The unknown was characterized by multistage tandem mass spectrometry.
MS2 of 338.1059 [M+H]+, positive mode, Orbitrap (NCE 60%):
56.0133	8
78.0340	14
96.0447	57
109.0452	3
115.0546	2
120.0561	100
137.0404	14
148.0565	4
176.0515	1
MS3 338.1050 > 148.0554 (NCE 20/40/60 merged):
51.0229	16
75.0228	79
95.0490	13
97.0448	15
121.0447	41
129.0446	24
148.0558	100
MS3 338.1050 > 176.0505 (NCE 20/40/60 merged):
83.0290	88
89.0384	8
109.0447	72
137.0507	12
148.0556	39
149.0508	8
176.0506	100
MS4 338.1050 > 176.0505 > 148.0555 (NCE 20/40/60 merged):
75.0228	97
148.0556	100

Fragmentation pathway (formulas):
C17H13FN5O2+ -(C7H6N4O)-> C10H7FNO+ -(CO)-> C9H7FN+
Elemental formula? C17H12FN5O2
What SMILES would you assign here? Cc1ccc(-c2nnc(Cc3nc(-c4ccccn4)no3)o2)cc1F
